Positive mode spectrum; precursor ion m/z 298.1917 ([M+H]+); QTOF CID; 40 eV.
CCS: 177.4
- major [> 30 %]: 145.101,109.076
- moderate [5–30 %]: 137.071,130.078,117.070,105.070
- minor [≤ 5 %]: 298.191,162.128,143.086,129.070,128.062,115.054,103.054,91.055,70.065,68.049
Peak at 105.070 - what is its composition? C8H9+. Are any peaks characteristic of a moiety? 91.055 = benzyl/tropylium. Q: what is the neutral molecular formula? C18H23N3O. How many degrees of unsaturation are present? 9. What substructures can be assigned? amide, benzene ring, pyrrolidine, pyrazole. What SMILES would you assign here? Cc1ccc(C2CCCN2C(=O)Cc2c(C)n[nH]c2C)cc1.
